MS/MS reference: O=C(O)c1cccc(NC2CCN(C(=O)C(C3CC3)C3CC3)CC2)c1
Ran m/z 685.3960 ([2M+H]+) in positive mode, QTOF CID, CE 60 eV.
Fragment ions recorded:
strong (>30%): 219.0768 84.0794 202.0872 95.0872 343.2035
medium (5-30%): 81.0692 125.0954 206.1545 221.1283 119.0835 229.0973
CCS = 252.2
